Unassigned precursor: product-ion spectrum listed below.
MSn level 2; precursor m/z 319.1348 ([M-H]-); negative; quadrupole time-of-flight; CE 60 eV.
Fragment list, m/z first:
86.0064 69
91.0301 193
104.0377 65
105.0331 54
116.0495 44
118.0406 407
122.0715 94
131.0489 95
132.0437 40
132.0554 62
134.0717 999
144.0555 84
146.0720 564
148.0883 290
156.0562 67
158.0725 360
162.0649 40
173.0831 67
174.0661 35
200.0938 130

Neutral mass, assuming [M-H]-: 319.1348 + 1.0073 = 320.1421 Da.
Of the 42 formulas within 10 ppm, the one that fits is C14H20N6OS (+0.5 ppm, RDBE 8).
The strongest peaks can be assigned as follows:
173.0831 C9H9N4-, loss of C5H10N2OS
158.0725 C9H8N3-, loss of C5H11N3OS
148.0883 C8H10N3-, loss of C6H9N3OS
146.0720 C8H8N3-, loss of C6H11N3OS
144.0555 C8H6N3-, loss of C6H13N3OS
134.0717 C7H8N3-, loss of C7H11N3OS
122.0715 C6H8N3-, loss of C8H11N3OS
118.0406 C6H4N3-, loss of C8H15N3OS
91.0301 C5H3N2-, loss of C9H16N4OS
Compound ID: 5-[(2S,4R)-2-(3-cyclopropyl-1H-1,2,4-triazol-5-yl)-4-methoxypyrrolidin-1-yl]-3-ethyl-1,2,4-thiadiazole; molecular formula C14H20N6OS; SMILES CCc1nsc(N2CC(OC)CC2c2nc(C3CC3)n[nH]2)n1
